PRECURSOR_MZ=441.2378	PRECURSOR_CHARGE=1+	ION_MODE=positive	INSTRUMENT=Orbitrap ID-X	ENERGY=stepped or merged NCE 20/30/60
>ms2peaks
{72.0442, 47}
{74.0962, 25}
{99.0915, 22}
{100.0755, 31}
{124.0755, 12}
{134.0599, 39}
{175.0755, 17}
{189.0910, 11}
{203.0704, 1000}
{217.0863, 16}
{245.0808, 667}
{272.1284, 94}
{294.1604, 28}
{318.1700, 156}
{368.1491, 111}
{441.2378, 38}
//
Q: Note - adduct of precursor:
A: [M+H]+
Q: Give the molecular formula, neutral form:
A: C25H32N2O5
Q: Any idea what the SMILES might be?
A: CCN(CC)C(=O)C1CCC(=O)N(c2ccc(OC)cc2)C1c1ccc(OC)c(OC)c1
